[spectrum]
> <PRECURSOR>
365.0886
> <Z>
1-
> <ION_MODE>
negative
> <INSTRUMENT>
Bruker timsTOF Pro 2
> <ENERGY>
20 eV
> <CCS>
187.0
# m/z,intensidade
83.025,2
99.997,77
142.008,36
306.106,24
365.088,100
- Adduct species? [M-H]-
- Best-fit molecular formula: C19H15FN4OS
- Proposed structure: O=C(CCc1c(-c2ccccc2)[nH]c2ccc(F)cc12)Nc1nncs1
